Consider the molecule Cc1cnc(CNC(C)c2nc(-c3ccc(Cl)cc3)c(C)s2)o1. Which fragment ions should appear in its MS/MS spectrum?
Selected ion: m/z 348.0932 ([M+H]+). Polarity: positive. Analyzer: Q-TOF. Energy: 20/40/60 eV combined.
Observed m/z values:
mz[236.0301]=100
mz[148.0343]=20
mz[147.0266]=13
mz[210.0142]=5
mz[96.0449]=4
mz[181.9954]=4
mz[183.0024]=3
mz[167.9800]=3
mz[115.0547]=2
mz[139.0869]=2
